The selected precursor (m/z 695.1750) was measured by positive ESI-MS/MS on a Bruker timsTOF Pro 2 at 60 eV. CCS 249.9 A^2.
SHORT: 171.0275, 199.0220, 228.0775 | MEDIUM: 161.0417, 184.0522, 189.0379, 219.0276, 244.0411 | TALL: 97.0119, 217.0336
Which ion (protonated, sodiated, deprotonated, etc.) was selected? [2M+H]+. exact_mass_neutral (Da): 347.0827. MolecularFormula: C17H17NO5S. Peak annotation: 244.0411 C13H10NO2S+, 199.0220 C12H7OS+, 189.0379 C11H9OS+, 171.0275 C11H7S+, 161.0417 C10H9S+, 97.0119 C5H5S+. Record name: 4-{3-[(thiophen-2-yl)methoxy]benzoyl}morpholine-3-carboxylic acid. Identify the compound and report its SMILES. O=C(c1cccc(OCc2cccs2)c1)N1CCOCC1C(=O)O.
